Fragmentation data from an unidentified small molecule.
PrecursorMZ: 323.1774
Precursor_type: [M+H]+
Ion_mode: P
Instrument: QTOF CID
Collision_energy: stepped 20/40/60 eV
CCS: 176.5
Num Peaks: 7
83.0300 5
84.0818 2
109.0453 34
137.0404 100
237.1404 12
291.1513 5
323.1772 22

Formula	C17H23FN2O3
Name	4-fluoro-N-[1-(3-methoxypropanoyl)piperidin-4-yl]-2-methylbenzamide
Smiles	COCCC(=O)N1CCC(NC(=O)c2ccc(F)cc2C)CC1
